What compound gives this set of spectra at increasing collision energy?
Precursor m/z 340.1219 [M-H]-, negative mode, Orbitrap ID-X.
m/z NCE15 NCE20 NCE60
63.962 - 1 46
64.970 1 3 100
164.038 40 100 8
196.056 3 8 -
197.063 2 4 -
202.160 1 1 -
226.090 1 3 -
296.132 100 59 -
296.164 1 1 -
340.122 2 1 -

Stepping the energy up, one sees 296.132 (C15H22NO3S-) lose its lead to 64.970 (HO2S-).
fragments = 296.132 C15H22NO3S-; 164.038 C5H10NO3S-; 64.970 HO2S-; 63.962 O2S-
formula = C16H23NO5S
smiles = Cc1cc(C)c(S(=O)(=O)N(C)C2CCOC2)c(C)c1CC(=O)O
name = 2-{2,4,6-trimethyl-3-[methyl(oxolan-3-yl)sulfamoyl]phenyl}acetic acid
